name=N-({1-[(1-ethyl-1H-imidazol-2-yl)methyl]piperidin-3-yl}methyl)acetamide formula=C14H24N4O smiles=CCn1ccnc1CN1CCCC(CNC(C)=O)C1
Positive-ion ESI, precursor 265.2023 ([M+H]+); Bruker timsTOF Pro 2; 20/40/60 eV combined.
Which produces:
265.2029:100 169.1344:91 110.0973:8 109.0766:71 96.0814:3 81.0460:16
